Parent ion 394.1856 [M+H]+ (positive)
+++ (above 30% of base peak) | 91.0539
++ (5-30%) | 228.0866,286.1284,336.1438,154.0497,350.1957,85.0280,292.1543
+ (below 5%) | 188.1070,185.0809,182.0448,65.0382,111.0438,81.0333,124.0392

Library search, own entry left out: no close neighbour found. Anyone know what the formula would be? C20H27NO7. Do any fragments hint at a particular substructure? 91.0539 = benzyl/tropylium. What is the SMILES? CCOC(=O)COC1CC(NC(=O)OCc2ccccc2)C2OC(C)(C)OC12. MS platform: Orbitrap ID-X. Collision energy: merged NCE 15/20/60.
